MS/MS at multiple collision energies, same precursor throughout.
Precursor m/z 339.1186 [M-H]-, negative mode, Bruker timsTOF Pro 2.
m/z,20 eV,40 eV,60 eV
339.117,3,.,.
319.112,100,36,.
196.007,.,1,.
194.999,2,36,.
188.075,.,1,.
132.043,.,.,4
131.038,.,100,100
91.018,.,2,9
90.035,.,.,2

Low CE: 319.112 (C16H19N2O3S-) most intense. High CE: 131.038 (C8H5NO-) most intense.
{"formula": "C16H21FN2O3S", "smiles": "CC(=O)Nc1cc(S(=O)(=O)N2CCC3CCCCC32)ccc1F"}
